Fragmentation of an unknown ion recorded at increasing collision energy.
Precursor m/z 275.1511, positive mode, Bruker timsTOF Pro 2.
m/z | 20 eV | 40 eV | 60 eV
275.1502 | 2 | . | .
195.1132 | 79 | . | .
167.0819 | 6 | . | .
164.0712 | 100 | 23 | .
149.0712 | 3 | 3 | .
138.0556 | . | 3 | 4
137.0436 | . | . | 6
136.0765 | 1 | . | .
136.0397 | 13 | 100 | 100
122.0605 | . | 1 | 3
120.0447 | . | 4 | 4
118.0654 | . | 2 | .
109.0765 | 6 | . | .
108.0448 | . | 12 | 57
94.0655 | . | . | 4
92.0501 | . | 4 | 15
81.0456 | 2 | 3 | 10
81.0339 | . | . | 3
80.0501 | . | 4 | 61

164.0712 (C9H10NO2+) is most intense at low collision energy but is overtaken by 136.0397 (C7H6NO2+) at high collision energy.
adduct	[M+H]+
formula	C14H18N4O2
name	2-ethoxy-N-[(1H-imidazol-4-yl)methyl]-N,6-dimethylpyridine-3-carboxamide
smiles	CCOc1nc(C)ccc1C(=O)N(C)Cc1c[nH]cn1
